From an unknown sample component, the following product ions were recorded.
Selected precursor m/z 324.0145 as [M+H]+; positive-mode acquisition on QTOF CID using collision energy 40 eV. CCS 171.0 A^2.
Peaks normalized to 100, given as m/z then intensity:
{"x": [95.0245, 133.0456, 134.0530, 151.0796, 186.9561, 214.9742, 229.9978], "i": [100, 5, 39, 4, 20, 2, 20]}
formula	C13H11BrFN3O
smiles	O=C(NC1CC1c1ccc(Br)c(F)c1)c1cn[nH]c1
